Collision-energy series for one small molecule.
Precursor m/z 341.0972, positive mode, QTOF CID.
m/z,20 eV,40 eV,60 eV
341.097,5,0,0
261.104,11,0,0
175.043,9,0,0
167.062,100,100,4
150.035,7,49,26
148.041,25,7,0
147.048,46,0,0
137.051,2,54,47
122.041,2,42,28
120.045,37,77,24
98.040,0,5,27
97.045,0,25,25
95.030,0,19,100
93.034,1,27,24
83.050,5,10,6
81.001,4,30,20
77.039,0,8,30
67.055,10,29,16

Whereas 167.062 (C8H8FN2O+) is the most intense fragment under gentle conditions, 95.030 (C6H4F+) prevails under harsh ones.
Question: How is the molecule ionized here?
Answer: [M+H]+
Question: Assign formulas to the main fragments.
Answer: 261.104 C14H14FN2O2+; 167.062 C8H8FN2O+; 147.048 C6H11O2S+; 120.045 C7H6NO+; 97.045 C6H6F+; 95.030 C6H4F+; 93.034 C6H5O+; 81.001 CH5O2S+
Question: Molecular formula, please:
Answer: C15H17FN2O4S
Question: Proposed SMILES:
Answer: CS(=O)(=O)CC1(Cc2nc(COc3ccccc3F)no2)CC1
